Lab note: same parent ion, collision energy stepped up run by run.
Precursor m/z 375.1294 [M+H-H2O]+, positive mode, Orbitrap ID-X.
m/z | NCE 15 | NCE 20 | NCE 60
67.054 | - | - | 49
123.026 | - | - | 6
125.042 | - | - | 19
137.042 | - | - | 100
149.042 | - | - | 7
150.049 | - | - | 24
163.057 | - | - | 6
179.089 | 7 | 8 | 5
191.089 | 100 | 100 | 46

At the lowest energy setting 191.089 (C12H15S+) is the base peak; at the highest, 137.042 (C8H9S+) is.
Assign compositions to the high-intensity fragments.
191.089 C12H15S+; 150.049 C9H10S+; 137.042 C8H9S+; 125.042 C7H9S+; 67.054 C5H7+
Deduce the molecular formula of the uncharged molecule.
C20H25ClN2O2S
Resolved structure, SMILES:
CC(O)c1ccc(C2(CNC(=O)NCc3ccc(Cl)cc3)CCCC2)s1
